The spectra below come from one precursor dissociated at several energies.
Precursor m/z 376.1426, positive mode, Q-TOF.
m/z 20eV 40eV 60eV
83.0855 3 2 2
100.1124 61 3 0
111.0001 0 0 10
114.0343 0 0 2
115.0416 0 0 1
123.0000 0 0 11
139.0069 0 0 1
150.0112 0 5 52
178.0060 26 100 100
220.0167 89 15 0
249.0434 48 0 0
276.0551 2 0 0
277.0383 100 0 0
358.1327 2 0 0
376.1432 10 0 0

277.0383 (C13H10ClN2O3+) dominates at low energy and 178.0060 (C9H5ClNO+) at high energy.
- Name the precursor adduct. [M+H]+
- Fragment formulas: 277.0383 C13H10ClN2O3+, 249.0434 C12H10ClN2O2+, 220.0167 C11H7ClNO2+, 178.0060 C9H5ClNO+, 150.0112 C8H5ClN+, 111.0001 C6H4Cl+, 100.1124 C6H14N+
- Assigned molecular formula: C19H22ClN3O3
- Enter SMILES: Cc1onc(-c2ccccc2Cl)c1C(=O)NCC(=O)NC1CCCCC1
- What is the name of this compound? 2-{[3-(2-chlorophenyl)-5-methyl-1,2-oxazol-4-yl]formamido}-N-cyclohexylacetamide
